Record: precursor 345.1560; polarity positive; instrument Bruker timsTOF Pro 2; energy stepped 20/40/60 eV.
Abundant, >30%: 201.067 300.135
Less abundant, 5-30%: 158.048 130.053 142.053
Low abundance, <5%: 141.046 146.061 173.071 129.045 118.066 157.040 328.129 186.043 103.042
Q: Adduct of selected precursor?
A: [M+H]+
Q: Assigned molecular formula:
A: C17H20N4O4
Q: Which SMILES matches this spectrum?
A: COc1ccc(-n2ccc(C(=O)N3CC(OC)CC3C(N)=O)n2)cc1
